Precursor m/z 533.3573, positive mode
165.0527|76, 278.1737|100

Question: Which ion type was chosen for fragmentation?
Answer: [2M+Na]+
Question: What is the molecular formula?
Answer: C14H25NO3
Question: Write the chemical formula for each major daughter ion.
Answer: 278.1737 C14H25NNaO3+; 165.0527 C7H10NaO3+
Question: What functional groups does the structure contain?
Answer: carboxylic acid; amide; piperidine
Question: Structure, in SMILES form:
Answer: O=C(CC(C)(C)CC(=O)O)N1CCCC(C)C1C
Question: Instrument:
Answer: Bruker timsTOF Pro 2
Question: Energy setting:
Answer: 60 eV
Question: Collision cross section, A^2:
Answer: 241.1
